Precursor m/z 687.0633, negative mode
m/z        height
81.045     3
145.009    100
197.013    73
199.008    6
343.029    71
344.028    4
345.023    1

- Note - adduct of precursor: [2M-H]-
- Give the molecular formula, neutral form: C12H13ClN4O4S
- Fragment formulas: 81.045 C4H5N2-
- Sum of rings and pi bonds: 8
- Structure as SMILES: Cn1cnc(S(=O)(=O)NCC(=O)Nc2ccc(Cl)cc2O)c1
- MS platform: Bruker timsTOF Pro 2
- Which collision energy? 40 eV
- Collision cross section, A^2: 236.8
